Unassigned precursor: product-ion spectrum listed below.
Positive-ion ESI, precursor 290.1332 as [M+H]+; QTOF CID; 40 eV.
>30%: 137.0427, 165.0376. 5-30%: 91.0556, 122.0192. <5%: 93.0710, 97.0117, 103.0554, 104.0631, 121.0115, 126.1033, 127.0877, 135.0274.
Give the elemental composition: C15H19N3OS. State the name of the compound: 2-methyl-5-(methylsulfanyl)-N-(1,3,4-trimethyl-1H-pyrazol-5-yl)benzamide. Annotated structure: CSc1ccc(C)c(C(=O)Nc2c(C)c(C)nn2C)c1.
